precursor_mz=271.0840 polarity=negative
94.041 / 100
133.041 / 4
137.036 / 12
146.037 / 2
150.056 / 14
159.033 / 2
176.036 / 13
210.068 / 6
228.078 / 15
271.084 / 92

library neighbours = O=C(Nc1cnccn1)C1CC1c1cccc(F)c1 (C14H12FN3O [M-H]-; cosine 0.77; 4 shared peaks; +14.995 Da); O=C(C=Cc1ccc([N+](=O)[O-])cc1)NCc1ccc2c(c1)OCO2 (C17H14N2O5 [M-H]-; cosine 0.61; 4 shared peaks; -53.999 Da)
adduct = [M-H]-
candidate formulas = C13H12N4O3 (+1.2 ppm), C8H15F3N4OS (-2.2 ppm), C10H18F2O4S (+6.9 ppm), C11H9FN8 (-7.9 ppm), C7H17ClN4O5 (+9.3 ppm); 29 CHNOPSFCl formulas within 10 ppm
formula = C13H12N4O3
precursor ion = C13H11N4O3-
fragments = 176.036 C9H6NO3-; 150.056 C8H8NO2-; 94.041 C4H4N3-
rdbe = 10
smiles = O=C(CCc1cccc([N+](=O)[O-])c1)Nc1cnccn1
instrument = Bruker timsTOF Pro 2
collision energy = 20/40/60 eV combined
ccs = 163.0
